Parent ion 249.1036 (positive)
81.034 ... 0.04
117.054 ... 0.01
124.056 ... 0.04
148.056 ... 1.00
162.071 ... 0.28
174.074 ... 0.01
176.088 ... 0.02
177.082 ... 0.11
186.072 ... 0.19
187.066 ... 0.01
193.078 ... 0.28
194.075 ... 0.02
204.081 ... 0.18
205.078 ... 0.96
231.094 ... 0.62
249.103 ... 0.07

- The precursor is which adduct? [M+H]+
- Formulas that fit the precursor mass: C13H13FN2O2 (+0.9 ppm), C6H13FN8S (-1.9 ppm), C15H17ClO (-1.9 ppm), C8H13F5N2O (+6.1 ppm); 17 CHNOPSFCl formulas within 10 ppm
- State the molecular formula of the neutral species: C13H13FN2O2
- What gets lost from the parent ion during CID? H2O (water) to 231.094; CH3NO (formamide (or NH3 + CO)) to 204.081
- Top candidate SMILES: c1(N(CC(N)=O)Cc2ccco2)cccc(F)c1
- Which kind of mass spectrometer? Bruker timsTOF Pro 2
- Which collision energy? 20 eV
- Collision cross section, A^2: 151.6
